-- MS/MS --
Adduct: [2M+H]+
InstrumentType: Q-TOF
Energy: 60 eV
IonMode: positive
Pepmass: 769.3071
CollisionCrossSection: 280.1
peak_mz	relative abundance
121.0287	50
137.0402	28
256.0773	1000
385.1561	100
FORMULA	C21H21FN2O4
SMILES	C1CN(C(=O)c2ccc(NC(=O)c3cc(C)cc(F)c3)cc2)CCC1C(=O)O
